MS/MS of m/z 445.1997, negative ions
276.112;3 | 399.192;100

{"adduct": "[M+HCOO]-", "formula": "C23H24N6O", "fragments": "399.192 C23H23N6O-", "rdbe": "15", "smiles": "Cc1cc(C)nc(NC(Cc2ccccc2)C(=O)NCc2nc3ccccc3[nH]2)n1", "instrument": "Orbitrap ID-X", "collision_energy": "NCE 15"}
